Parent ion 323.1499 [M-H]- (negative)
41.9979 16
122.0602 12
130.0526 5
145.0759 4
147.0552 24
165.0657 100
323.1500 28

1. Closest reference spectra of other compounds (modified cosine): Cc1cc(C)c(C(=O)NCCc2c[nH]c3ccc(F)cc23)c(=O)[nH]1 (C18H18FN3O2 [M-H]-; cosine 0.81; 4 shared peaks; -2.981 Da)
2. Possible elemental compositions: C11H25FN6S2 (+1.7 ppm), C16H19F3N4 (+3.1 ppm), C14H16N10 (+3.8 ppm), C18H20N4O2 (-4.5 ppm); 19 CHNOPSFCl formulas within 5 ppm
3. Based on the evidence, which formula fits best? C18H20N4O2
4. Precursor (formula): C18H19N4O2-
5. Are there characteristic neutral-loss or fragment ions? 41.9979 = cyanate
6. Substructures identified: amide, benzene ring, pyridine, imidazole
7. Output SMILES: c1(CCNC(=O)c2c(C)cc(C)[nH]c2=O)nc2ccccc2n1C
8. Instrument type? Orbitrap ID-X
9. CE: merged NCE 20/30/60
